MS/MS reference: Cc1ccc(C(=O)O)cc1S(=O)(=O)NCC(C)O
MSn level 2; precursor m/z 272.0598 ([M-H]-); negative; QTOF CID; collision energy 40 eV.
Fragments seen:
peakList <- data.frame(moz = c(63.9625, 78.9733, 79.9816, 91.0554, 106.0666, 107.0500, 155.0175, 170.0287),
  I = c(6, 6, 5, 21, 14, 4, 40, 100))
